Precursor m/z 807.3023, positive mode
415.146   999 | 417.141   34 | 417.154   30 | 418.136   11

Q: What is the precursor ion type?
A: [2M+Na]+
Q: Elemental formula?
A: C23H24N2O2S
Q: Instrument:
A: Bruker timsTOF Pro 2
Q: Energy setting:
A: 40 eV
Q: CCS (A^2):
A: 280.5
